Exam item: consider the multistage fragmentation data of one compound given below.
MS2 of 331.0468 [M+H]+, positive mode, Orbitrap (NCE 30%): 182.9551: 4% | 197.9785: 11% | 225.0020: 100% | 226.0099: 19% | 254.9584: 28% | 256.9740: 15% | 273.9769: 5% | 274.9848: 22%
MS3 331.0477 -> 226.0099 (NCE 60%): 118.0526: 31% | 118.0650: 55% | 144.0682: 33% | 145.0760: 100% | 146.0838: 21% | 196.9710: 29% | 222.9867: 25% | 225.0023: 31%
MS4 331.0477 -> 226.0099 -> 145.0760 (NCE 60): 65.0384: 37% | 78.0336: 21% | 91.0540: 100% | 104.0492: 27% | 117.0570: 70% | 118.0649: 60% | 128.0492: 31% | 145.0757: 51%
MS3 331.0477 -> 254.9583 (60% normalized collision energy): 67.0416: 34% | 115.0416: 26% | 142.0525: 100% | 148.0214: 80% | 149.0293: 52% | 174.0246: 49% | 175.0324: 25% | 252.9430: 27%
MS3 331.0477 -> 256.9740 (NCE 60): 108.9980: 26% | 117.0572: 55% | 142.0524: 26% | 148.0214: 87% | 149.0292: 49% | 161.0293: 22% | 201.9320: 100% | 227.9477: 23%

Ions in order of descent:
C13H20BrN2OS+ -(C4H9OS)-> C9H11BrN2+ -(BrH2)-> C9H9N2+
C13H20BrN2OS+ -(C4H12O)-> C9H8BrN2S+
C13H20BrN2OS+ -(C4H10O)-> C9H10BrN2S+
Q: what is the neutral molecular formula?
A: C13H19BrN2OS
Q: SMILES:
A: CC(C)(C)[S+]([O-])N1CCCC1c1cncc(Br)c1
